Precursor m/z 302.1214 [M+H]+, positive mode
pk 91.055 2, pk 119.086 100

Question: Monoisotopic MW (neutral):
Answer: 301.1136
Question: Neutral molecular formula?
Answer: C17H19NO2S
Question: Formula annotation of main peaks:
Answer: 119.086 C9H11+
Question: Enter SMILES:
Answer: Cc1ccc(C)c(CS(=O)CC(=O)Nc2ccccc2)c1
Question: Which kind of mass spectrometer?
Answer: Bruker timsTOF Pro 2
Question: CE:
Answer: 20 eV
Question: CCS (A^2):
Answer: 246.1
